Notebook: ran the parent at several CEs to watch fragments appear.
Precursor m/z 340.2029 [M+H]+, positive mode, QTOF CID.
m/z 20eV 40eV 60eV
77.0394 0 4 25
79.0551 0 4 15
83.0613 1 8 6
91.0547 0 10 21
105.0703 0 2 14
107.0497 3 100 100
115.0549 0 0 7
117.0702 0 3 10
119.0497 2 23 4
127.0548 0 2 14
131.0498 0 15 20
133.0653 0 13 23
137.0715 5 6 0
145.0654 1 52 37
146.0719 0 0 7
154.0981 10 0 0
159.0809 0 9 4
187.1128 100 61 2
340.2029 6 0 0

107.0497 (C7H7O+) becomes the base peak at high energy, while 187.1128 (C13H15O+) holds that role at low energy.
Assign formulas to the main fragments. 187.1128 C13H15O+; 145.0654 C10H9O+; 133.0653 C9H9O+; 131.0498 C9H7O+; 127.0548 C10H7+; 119.0497 C8H7O+; 107.0497 C7H7O+; 105.0703 C8H9+
What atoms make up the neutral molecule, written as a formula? C20H25N3O2
Proposed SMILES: Cc1cnn(CCC(=O)NC2CC3(CCCC3)Oc3ccccc32)c1
